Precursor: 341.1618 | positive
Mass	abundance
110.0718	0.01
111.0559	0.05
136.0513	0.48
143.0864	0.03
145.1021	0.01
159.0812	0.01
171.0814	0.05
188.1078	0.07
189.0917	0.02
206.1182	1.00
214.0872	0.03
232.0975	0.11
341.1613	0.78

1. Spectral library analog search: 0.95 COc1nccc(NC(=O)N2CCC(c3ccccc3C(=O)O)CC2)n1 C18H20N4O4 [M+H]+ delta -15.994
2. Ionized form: [M+H]+
3. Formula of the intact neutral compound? C18H20N4O3
4. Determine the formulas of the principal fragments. 232.0975 C13H14NO3+, 206.1182 C12H16NO2+, 188.1078 C12H14NO+, 136.0513 C6H6N3O+, 111.0559 C5H7N2O+
5. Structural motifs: carboxylic acid, urea, benzene ring, piperidine
6. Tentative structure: Cc1nnccc1NC(=O)N1CCC(c2ccccc2C(=O)O)CC1
7. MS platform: Bruker timsTOF Pro 2
8. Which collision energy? 20 eV
9. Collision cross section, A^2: 187.9
